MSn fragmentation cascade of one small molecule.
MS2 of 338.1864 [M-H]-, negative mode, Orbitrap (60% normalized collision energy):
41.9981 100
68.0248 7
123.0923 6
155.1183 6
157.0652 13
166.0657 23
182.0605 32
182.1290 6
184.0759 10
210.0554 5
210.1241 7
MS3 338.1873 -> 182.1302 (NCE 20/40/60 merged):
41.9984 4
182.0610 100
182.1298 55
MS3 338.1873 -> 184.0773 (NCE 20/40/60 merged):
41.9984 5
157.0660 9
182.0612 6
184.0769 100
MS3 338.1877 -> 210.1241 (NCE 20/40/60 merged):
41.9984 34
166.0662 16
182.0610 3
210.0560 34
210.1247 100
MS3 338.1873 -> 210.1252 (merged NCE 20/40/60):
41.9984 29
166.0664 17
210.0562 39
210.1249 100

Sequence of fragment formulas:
C20H24N3O2- -(C11H8O)-> C9H16N3O-
C20H24N3O2- -(C8H14N2O)-> C12H10NO-
C20H24N3O2- -(C10H8)-> C10H16N3O2-
C20H24N3O2- -(C10H8)-> C10H16N3O2-
Which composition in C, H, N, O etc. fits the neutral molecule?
C20H25N3O2
Inferred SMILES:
CN1CCC(CNC(=O)CNC(=O)c2ccc3ccccc3c2)CC1
